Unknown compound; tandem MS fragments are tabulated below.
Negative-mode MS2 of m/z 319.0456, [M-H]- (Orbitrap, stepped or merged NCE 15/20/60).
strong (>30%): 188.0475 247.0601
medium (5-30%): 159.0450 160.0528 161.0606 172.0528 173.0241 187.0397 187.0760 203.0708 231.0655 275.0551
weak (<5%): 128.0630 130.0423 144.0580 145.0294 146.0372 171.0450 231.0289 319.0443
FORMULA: C15H12O8
CLASS: Benzoic acids and derivatives
NAME: alternarian acid
SMILES: COc1cc(O)c(C(=O)O)c(-c2c(C)cc(C(=O)O)oc2=O)c1
